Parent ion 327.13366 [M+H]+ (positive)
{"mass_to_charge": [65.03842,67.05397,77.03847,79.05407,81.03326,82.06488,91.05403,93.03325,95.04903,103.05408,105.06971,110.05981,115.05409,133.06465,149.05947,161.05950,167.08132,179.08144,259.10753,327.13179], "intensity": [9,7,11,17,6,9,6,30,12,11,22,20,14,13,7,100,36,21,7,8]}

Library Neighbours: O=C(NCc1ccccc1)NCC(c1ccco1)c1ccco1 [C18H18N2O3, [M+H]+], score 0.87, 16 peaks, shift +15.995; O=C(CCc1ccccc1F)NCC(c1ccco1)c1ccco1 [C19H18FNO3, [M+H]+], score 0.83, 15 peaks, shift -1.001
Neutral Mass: 326.1267
Candidate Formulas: C18H18N2O4 (-0.8 ppm), C14H22F3O3P (+1.6 ppm), C11H15FN8O3 (+3.9 ppm), C18H21ClF2O (+4.6 ppm); 27 CHNOPSFCl formulas within 5 ppm
Formula: C18H18N2O4
Fragments: 167.08132 C8H11N2O2+; 161.05950 C10H9O2+; 93.03325 C6H5O+
Rdbe: 11
Smiles: COc1cccc(NC(=O)NCC(c2ccco2)c2ccco2)c1
Instrument: Orbitrap ID-X, MSn scans merged into one pseudo-MS2
Collision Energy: merged NCE 15/20/30/40/60
